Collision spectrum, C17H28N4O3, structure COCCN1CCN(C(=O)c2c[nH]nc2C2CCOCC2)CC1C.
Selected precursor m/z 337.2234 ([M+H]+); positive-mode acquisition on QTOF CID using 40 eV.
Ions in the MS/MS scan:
mz: [79.0548, 105.0455, 106.0655, 107.0623, 116.0498, 118.0531, 119.0599, 121.0764, 133.0766, 151.0871, 159.1499, 179.0822]
intensity: [5, 4, 23, 10, 5, 8, 8, 4, 100, 4, 27, 19]
CCS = 187.8
